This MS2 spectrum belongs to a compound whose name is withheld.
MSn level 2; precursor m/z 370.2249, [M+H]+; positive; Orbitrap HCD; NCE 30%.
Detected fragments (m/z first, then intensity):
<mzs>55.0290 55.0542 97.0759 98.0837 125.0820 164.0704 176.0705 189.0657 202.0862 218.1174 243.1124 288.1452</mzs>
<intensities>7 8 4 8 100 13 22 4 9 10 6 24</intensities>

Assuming [M+H]+, what neutral mass results? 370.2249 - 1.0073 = 369.2176 Da.
Only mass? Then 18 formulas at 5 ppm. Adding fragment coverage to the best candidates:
C17H28FN5O3 0.0 ppm, 80%
C15H30F3N5S +0.6 ppm, 59%
C11H29FN9O2P +2.8 ppm, 92%
C20H27N5O2 +3.1 ppm, 100%
Record: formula C20H27N5O2; mass accuracy +3.1 ppm; RDBE 10; chosen by fragment support.
Formulas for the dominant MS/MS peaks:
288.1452 C14H18N5O2+, loss of C6H10
218.1174 C13H16NO2+, loss of C7H12N4
176.0705 C10H10NO2+, loss of C10H18N4
164.0704 C9H10NO2+, loss of C11H18N4
125.0820 C5H9N4+, loss of C15H19NO2
Proposed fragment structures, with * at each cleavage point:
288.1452 *n1nnnc1CCCCOc1ccc2c(c1)CCC(=O)N2
218.1174 *CCCCOc1ccc2c(c1)CCC(=O)N2
176.0705 *COc1ccc2c(c1)CCC(=O)N2
164.0704 *Oc1ccc2c(c1)CCC(=O)N2
The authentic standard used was cilostazol, C20H27N5O2, SMILES O=C1CCc2cc(OCCCCc3nnnn3C3CCCCC3)ccc2N1.
Molecule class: Quinolines and derivatives / Quinolones and derivatives
